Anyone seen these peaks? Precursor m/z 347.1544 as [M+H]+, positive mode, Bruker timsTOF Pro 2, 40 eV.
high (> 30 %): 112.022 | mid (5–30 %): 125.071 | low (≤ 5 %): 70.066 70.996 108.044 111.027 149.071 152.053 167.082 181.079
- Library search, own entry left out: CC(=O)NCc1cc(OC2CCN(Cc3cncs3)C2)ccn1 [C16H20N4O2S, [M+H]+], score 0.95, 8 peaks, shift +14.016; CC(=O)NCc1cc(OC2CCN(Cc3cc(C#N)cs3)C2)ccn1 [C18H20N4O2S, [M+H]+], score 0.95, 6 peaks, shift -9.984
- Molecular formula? C17H22N4O2S
- For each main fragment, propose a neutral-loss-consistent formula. 125.071 C6H9N2O+; 112.022 C5H6NS+; 108.044 C6H6NO+
- SMILES: CC(=O)NCc1cc(OC2CCN(Cc3cnc(C)s3)C2)ccn1
- Molecule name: N-{[4-({1-[(2-methyl-1,3-thiazol-5-yl)methyl]pyrrolidin-3-yl}oxy)pyridin-2-yl]methyl}acetamide
